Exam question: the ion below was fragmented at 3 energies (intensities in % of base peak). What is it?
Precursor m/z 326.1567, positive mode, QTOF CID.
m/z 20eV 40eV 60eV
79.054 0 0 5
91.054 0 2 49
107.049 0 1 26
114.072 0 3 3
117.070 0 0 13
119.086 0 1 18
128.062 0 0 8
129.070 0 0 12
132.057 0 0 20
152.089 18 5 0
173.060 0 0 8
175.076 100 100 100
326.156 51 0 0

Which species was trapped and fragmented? [M+H]+. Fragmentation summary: 152.089 C6H12F2NO+, 132.057 C9H8O+, 129.070 C10H9+, 119.086 C9H11+, 117.070 C9H9+, 107.049 C7H7O+, 91.054 C7H7+. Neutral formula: C17H21F2NO3. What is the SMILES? O=C(c1ccc2c(c1O)CCCC2)N1CCC(F)(F)C(CO)C1.
